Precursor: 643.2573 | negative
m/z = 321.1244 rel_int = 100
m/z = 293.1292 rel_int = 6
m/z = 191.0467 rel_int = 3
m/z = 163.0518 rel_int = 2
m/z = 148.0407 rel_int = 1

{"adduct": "[2M-H]-", "formula": "C19H18N2O3", "smiles": "O=C(NC1(C)Cc2ccccc2C1)c1ccc2c(c1)NC(=O)CO2", "instrument": "Bruker timsTOF Pro 2", "collision_energy": "stepped 20/40/60 eV", "ccs": "265.4"}
